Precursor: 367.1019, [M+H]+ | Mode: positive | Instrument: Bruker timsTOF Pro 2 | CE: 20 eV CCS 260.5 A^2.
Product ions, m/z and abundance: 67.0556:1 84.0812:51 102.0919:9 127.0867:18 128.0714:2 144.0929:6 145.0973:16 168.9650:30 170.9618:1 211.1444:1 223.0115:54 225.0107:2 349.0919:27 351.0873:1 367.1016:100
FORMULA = C17H23BrN2O2
SMILES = CC1(O)CCN(C(=O)NC(c2ccc(Br)cc2)C2CCC2)C1
